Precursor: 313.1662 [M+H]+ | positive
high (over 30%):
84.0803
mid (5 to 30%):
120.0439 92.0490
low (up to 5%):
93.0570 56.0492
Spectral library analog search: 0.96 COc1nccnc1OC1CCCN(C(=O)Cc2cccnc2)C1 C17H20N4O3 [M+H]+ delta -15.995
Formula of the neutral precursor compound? C17H20N4O2
Label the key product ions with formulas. 120.0439 C7H6NO+, 92.0490 C6H6N+, 84.0803 C5H10N+, 56.0492 C3H6N+
Class-specific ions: 84.0803 = tetrahydropyridinium (piperidine type)
Annotated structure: O=C(Cc1cccnc1)N1CCCCC1c1nc(C2CC2)no1
Compound: 1-[2-(3-CYCLOPROPYL-1,2,4-OXADIAZOL-5-YL)PIPERIDIN-1-YL]-2-(PYRIDIN-3-YL)ETHAN-1-ONE
MS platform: Orbitrap ID-X
CE: NCE 60
